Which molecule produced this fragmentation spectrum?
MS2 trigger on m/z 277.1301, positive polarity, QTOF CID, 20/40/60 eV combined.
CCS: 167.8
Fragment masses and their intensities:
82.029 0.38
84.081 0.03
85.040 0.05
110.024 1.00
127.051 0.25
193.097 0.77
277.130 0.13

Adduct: [M+H]+
Formula: C13H16N4O3
Smiles: c1n[nH]cc1OC1CCCC1NC(=O)c1ocnc1C
